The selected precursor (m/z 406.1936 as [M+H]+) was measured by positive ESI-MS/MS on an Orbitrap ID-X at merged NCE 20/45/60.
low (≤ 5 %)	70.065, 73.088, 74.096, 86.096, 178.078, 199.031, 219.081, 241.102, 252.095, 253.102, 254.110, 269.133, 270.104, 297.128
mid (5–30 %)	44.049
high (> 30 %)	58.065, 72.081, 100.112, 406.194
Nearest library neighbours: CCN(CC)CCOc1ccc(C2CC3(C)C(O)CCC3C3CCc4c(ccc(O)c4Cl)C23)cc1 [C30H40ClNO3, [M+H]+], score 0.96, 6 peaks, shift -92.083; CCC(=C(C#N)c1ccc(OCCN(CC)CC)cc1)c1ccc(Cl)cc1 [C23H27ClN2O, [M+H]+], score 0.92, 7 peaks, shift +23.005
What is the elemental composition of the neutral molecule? C26H28ClNO
Annotate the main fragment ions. 100.112 C6H14N+; 86.096 C5H12N+; 72.081 C4H10N+; 58.065 C3H8N+; 44.049 C2H6N+
Substructures: tertiary amine; benzene ring
Predicted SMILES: CCN(CC)CCOc1ccc(C(=C(Cl)c2ccccc2)c2ccccc2)cc1
Which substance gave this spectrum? Enclomiphene
